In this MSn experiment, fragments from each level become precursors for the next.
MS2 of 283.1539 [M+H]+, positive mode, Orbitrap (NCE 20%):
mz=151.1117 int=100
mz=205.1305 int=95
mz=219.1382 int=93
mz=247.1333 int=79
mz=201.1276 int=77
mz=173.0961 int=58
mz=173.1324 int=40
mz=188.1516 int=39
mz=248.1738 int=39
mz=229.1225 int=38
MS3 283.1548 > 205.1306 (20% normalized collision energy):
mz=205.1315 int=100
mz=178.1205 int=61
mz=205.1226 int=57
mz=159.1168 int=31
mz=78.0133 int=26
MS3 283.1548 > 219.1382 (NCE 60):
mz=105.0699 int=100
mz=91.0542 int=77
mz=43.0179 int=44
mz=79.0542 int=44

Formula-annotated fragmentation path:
C15H23O5+ -(CH4O3)-> C14H19O2+
Q: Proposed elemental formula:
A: C15H22O5
Q: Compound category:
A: Prenol lipids / Terpene lactones
Q: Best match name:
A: artemisinin
Q: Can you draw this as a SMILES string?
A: CC1CCC2C(C)C(=O)OC3OC4(C)CCC1C32OO4
